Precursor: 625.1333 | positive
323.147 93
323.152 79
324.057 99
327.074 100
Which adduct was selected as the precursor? [2M+Na]+
What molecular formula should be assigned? C13H16ClNO5
Instrument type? Bruker timsTOF Pro 2
Which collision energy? stepped 20/40 eV
CCS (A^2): 239.4
